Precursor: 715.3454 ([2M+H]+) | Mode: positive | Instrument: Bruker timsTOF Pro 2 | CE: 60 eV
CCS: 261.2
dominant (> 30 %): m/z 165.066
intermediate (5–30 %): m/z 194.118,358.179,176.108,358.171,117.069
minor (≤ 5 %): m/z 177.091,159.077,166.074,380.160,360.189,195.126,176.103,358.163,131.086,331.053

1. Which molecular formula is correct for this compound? C19H23N3O4
2. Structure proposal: Cc1cc(=O)n(C)cc1NC(=O)NC(CCC(=O)O)Cc1ccccc1
